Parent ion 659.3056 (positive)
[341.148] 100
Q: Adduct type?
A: [2M+Na]+
Q: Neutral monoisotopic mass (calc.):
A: 318.1580
Q: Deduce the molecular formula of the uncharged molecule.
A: C17H22N2O4
Q: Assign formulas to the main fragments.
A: 341.148 C17H22N2NaO4+
Q: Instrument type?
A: Bruker timsTOF Pro 2
Q: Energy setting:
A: 60 eV
Q: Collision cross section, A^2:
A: 254.0
